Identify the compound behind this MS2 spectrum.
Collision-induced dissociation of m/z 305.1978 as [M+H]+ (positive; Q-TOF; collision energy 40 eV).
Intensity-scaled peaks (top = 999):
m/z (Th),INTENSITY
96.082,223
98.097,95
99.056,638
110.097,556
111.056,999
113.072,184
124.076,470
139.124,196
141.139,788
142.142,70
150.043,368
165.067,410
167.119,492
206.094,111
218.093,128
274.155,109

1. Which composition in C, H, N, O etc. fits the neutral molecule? C16H24N4O2
2. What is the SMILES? COc1ncc(C)cc1NC(=O)N1CCCC2CN(C)CC21
